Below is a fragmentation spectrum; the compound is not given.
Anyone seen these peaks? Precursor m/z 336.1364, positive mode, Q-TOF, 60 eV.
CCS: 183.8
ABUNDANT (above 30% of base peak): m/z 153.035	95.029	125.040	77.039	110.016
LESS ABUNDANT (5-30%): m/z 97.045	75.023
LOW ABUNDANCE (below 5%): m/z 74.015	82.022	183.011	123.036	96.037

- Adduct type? [M+H]+
- Mass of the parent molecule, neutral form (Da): 335.1281
- Suggest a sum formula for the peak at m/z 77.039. C6H5+
- Which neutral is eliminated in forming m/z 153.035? C8H13N3O2
- Anyone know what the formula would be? C16H18FN3O4
- 2D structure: C(NC(=O)c1ccc(OC)c(F)c1)c1nnc(C2CCCOC2)o1
